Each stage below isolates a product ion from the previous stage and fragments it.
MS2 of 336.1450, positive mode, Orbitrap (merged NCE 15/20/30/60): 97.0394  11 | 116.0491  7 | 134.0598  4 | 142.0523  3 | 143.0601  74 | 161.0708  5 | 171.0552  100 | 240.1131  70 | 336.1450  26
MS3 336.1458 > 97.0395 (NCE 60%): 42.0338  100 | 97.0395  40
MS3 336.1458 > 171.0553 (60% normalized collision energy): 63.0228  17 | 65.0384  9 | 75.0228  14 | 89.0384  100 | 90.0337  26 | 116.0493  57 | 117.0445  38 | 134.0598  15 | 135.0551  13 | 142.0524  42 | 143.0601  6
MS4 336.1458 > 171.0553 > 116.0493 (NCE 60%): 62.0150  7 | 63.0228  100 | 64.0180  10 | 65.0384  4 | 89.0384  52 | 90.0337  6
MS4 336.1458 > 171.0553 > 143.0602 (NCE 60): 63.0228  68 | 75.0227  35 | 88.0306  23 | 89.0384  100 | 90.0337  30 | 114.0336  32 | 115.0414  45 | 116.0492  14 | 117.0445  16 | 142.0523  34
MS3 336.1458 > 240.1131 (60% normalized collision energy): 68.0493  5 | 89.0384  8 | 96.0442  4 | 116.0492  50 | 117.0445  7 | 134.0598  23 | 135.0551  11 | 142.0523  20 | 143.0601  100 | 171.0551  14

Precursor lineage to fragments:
C18H18N5O2+ -(C14H13N3O)-> C4H5N2O+
C18H18N5O2+ -(C8H11N3O)-> C10H7N2O+ -(C2HNO)-> C8H6N+
C18H18N5O2+ -(C8H11N3O)-> C10H7N2O+ -(CO)-> C9H7N2+
C18H18N5O2+ -(C4H4N2O)-> C14H14N3O+
Adduct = [M+H]+
Formula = C18H17N5O2
Smiles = O=C(c1cccc(-n2cccn2)c1)N1CCC(Oc2ncccn2)C1
